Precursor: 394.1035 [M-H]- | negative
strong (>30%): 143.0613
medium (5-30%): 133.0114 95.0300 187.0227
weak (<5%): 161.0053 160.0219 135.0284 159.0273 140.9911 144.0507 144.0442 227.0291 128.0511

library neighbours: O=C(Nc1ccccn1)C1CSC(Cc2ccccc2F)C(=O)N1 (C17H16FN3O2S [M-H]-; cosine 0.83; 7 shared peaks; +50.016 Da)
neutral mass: 395.1104
candidate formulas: C21H18FN3O2S (+1.0 ppm), C16H21F4N3S2 (-1.3 ppm), C11H13F4N9O3 (+7.7 ppm), C13H25ClF2NO6P (+8.0 ppm); 168 CHNOPSFCl formulas within 10 ppm
formula: C21H18FN3O2S
precursor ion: C21H17FN3O2S-
smiles: O=C(Nc1ccc2ccccc2n1)C1CSC(Cc2ccccc2F)C(=O)N1
instrument: Bruker timsTOF Pro 2
collision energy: 60 eV
ccs: 199.5
